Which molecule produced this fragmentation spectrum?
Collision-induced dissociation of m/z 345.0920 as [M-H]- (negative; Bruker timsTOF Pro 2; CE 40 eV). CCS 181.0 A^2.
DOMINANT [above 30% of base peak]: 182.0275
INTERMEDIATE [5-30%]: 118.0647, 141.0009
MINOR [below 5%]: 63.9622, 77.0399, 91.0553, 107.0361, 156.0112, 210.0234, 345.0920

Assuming [M-H]-, what neutral mass results? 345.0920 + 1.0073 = 346.0993 Da.
There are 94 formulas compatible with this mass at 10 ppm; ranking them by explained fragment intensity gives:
C10H18N8O2S2 -0.4 ppm, 100%
C17H18N2O4S +1.6 ppm, 100%
C14H19FN2O5S -1.7 ppm, 100%
While C17H18N2O4S and C10H18N8O2S2 explain an equal share of the peaks, the assignment goes to C17H18N2O4S (+1.6 ppm, RDBE 10).
Going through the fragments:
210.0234 C9H8NO3S-, loss of C8H9NO
182.0275 C8H8NO2S-, loss of C9H9NO2
156.0112 C6H6NO2S-, loss of C11H11NO2
141.0009 C6H5O2S-, loss of C11H12N2O2
118.0647 C8H8N-, loss of C9H9NO4S
Assign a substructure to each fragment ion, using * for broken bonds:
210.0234 *CC(NS(=O)(=O)c1ccccc1)C(*)=O
182.0275 *CC(*)NS(=O)(=O)c1ccccc1
156.0112 *NS(=O)(=O)c1ccccc1
141.0009 *S(=O)(=O)c1ccccc1
Taken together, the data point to COc1ccccc1N1CCC(NS(=O)(=O)c2ccccc2)C1=O (C17H18N2O4S).
